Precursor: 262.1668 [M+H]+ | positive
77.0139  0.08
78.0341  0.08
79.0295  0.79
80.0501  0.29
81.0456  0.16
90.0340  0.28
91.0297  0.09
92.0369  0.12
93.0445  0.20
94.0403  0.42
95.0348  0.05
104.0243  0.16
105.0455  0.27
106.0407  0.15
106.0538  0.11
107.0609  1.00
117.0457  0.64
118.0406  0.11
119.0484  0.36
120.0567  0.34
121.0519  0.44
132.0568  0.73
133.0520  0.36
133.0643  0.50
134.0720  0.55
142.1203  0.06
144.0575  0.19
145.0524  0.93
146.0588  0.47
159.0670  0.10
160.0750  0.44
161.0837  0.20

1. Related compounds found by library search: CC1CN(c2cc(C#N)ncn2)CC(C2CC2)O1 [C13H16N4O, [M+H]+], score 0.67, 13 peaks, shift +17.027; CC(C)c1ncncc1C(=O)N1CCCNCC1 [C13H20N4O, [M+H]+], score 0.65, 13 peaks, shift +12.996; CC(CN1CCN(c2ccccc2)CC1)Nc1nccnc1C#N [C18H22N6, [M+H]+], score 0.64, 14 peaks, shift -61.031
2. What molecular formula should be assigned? C13H19N5O
3. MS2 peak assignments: 145.0524 C7H5N4+, 134.0720 C7H8N3+, 133.0520 C6H5N4+, 132.0568 C7H6N3+, 121.0519 C5H5N4+, 117.0457 C7H5N2+, 94.0403 C4H4N3+, 79.0295 C4H3N2+
4. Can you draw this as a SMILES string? CC(CNc1nccnc1C#N)N1CCOCC1C
5. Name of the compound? 3-{[2-(3-methylmorpholin-4-yl)propyl]amino}pyrazine-2-carbonitrile
6. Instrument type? Bruker timsTOF Pro 2
7. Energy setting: 60 eV
8. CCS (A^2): 159.4
